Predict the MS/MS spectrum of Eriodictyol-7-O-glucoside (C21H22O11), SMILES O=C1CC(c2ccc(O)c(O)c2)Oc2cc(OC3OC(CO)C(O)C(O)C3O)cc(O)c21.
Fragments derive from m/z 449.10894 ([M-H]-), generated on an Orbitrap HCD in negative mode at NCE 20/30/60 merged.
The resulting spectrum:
Major [>30%]: 135.04512 [C8H7O2-], 151.00347 [C7H3O4-], 287.05449 [C15H11O6-]
Moderate [5-30%]: 65.00298 [C4HO-], 107.01370 [C6H3O2-]
Minor [<5%]: 83.01361 [C4H3O2-], 109.02937 [C6H5O2-], 175.00328 [C9H3O4-]
